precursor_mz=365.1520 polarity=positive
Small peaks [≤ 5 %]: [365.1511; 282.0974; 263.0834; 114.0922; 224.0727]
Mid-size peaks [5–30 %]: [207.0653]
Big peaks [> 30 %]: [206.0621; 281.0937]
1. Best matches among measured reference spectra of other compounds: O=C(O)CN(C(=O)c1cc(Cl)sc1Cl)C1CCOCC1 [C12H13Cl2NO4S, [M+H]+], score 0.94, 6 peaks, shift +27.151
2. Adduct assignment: [M+H]+
3. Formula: C18H21FN2O5
4. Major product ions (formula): 281.0937 C13H14FN2O4+; 206.0621 C11H9FNO2+
5. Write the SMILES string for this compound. O=C(O)CN(C(=O)c1cc(N2CCCC2=O)ccc1F)C1CCOCC1
6. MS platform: Bruker timsTOF Pro 2
7. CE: 20 eV
8. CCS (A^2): 181.1
